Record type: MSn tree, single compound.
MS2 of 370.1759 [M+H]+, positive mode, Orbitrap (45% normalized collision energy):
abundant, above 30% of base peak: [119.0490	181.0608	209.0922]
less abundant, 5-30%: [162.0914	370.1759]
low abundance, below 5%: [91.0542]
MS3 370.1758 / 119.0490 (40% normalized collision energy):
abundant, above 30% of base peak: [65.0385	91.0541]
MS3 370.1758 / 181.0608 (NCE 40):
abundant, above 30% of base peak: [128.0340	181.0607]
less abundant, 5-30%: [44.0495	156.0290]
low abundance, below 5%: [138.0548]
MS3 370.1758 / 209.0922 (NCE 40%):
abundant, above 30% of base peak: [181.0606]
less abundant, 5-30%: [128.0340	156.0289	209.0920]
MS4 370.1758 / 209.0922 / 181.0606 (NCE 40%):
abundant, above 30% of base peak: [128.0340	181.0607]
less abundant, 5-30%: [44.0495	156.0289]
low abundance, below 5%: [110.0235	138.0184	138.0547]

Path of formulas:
C20H24N3O4+, minus C12H17N3O3 gives C8H7O+
C20H24N3O4+, minus C12H15NO gives C8H9N2O3+
C20H24N3O4+, minus C10H11NO gives C10H13N2O3+, minus C2H4 gives C8H9N2O3+
Formula: C20H23N3O4. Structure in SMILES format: CCOc1cn2c(cc1=O)C(=O)N(CCNC(=O)c1ccccc1C)CC2.
